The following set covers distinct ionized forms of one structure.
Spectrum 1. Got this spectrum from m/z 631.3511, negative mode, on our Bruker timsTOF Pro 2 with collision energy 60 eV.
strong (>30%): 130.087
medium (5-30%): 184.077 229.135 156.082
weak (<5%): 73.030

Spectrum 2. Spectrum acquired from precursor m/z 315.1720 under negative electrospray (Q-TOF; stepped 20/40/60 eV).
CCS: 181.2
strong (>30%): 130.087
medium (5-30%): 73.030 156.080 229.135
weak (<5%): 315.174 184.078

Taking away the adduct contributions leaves 316.1792 from 631.3511 as [2M-H]-; 316.1793 from 315.1720 as [M-H]-.
1. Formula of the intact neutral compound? C18H24N2O3
2. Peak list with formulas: from the [2M-H]- precursor, 229.135 C14H17N2O-; 184.077 C12H10NO-; 156.082 C11H10N-; 130.087 C6H12NO2-; 73.030 C3H5O2-
3. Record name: 3-[N-ethyl-2-(7-ethyl-1H-indol-3-yl)acetamido]-2-methylpropanoic acid
4. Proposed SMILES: CCc1cccc2c(CC(=O)N(CC)CC(C)C(=O)O)c[nH]c12
